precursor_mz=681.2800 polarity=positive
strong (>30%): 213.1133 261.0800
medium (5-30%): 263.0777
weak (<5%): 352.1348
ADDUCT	[2M+Na]+
FORMULA	C19H23NO2S
INSTRUMENT	Bruker timsTOF Pro 2
COLLISION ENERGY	60 eV
CCS	253.7
